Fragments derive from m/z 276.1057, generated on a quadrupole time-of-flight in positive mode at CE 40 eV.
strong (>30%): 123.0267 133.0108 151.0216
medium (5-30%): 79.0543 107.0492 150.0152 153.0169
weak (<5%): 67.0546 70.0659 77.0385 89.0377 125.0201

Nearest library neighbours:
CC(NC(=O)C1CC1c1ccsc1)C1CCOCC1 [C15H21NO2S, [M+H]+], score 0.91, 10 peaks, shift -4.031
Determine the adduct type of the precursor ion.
[M+H-H2O]+
Give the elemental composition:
C15H19NO3S
Determine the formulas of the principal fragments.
151.0216 C8H7OS+, 133.0108 C8H5S+, 123.0267 C7H7S+, 107.0492 C7H7O+, 79.0543 C6H7+
What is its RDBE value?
7
Structure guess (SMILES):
C(C(C)C(=O)O)N(C(=O)C1CC1c1ccsc1)C1CC1
Library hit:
rac-3-{N-cyclopropyl-1-[(1R,2R)-2-(thiophen-3-yl)cyclopropyl]formamido}-2-methylpropanoic acid
